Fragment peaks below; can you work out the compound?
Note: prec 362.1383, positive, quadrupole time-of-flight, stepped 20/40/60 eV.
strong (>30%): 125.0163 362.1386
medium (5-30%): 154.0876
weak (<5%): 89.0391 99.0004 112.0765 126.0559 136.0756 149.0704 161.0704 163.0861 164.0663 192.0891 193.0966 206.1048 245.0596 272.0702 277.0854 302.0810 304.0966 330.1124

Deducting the [M+H]+ adduct from the precursor gives 362.1383 - 1.0073 = 361.1310 Da.
Of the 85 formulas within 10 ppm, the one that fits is C17H20ClN5O2 (+1.3 ppm, RDBE 10).
Fragment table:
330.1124 C16H17ClN5O+, loss of methanol (CH4O)
125.0163 C7H6Cl+, loss of C10H15N5O2; chlorobenzyl
89.0391 C7H5+, loss of C10H16ClN5O2
Assigned: 3-{[(3-chlorophenyl)methyl][5-(methoxymethyl)-[1,2,4]triazolo[1,5-a]pyrimidin-7-yl]amino}propan-1-ol / C17H20ClN5O2 / COCc1cc(N(CCCO)Cc2cccc(Cl)c2)n2ncnc2n1
Alternative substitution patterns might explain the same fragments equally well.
